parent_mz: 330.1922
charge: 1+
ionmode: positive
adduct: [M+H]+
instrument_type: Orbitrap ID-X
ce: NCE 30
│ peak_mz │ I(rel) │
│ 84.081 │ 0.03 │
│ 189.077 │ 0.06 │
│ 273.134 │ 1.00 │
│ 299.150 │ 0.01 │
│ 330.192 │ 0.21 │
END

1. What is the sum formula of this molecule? C17H23N5O2
2. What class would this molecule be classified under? Piperazines
3. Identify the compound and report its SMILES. CN1CCN(c2ncc3c(=O)n(CC4CCCO4)ccc3n2)CC1
